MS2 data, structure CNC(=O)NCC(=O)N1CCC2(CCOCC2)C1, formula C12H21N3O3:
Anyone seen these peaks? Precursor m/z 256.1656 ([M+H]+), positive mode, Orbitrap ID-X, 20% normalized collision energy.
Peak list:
142.1223:6[C8H16NO+] 199.1438:100[C10H19N2O2+] 225.1234:13[C11H17N2O3+]
